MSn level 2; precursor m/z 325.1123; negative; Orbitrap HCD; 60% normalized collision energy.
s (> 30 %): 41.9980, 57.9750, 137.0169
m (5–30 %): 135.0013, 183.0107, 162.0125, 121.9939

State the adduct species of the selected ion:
[M-H]-
Elemental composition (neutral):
C17H18N4OS
Note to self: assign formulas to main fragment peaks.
162.0125 C7H4N3S-, 137.0169 C6H5N2S-, 135.0013 C6H3N2S-, 121.9939 C5H2N2S-, 41.9980 CNO-
Give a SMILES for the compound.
Cc1nc2sccn2c1C(=O)NN=Cc1ccc(C(C)C)cc1
